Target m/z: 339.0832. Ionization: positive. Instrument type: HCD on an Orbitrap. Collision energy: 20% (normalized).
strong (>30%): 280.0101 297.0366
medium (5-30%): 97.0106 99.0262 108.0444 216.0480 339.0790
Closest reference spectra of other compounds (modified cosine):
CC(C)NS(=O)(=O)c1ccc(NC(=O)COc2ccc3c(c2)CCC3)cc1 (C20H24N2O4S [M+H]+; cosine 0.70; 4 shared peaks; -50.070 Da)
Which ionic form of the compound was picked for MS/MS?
[M+H]+
Neutral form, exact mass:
338.0759
What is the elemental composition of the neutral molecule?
C15H18N2O3S2
Deduce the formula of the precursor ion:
C15H19N2O3S2+
Calc. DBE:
8
Report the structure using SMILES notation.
CC(C)NS(=O)(=O)c1ccc(NC(=O)Cc2cccs2)cc1
